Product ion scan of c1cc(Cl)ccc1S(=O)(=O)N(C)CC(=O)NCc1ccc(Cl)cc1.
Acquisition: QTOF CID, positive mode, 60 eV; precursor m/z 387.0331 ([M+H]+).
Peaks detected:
> 89.0389 Th, 152 "C7H5+"
> 99.0005 Th, 58
> 111.0003 Th, 184 "C6H4Cl+"
> 125.0161 Th, 1000
